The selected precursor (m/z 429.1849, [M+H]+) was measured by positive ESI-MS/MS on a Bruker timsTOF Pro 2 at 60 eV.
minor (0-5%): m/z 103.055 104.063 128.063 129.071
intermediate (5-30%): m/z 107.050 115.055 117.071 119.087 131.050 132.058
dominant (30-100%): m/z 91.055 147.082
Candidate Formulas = C23H28N2O4S (+1.5 ppm), C16H22F6N6O (+4.0 ppm), C13H27ClF2N10S (-5.0 ppm); 163 CHNOPSFCl formulas within 10 ppm
Formula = C23H28N2O4S
Smiles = O(C)c1ccccc1C1(C(=O)NC2CCN(S(=O)(=O)c3ccc(C)cc3)CC2)CC1
